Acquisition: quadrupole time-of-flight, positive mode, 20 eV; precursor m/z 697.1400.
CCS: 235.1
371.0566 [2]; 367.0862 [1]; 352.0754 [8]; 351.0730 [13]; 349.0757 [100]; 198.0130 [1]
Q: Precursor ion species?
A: [2M+H]+
Q: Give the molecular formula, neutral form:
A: C17H14ClFN2O3
